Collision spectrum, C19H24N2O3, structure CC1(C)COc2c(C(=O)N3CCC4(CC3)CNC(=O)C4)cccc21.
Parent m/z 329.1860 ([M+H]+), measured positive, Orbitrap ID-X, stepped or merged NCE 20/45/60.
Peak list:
Ion m/z	I	annotation
91.0542	0.02	C7H7+
105.0335	0.04	C7H5O+
133.0285	0.09	C8H5O2+
147.0441	0.03	C9H7O2+
151.0390	0.46
175.0755	1.00	C11H11O2+
329.1860	0.50	C19H25N2O3+
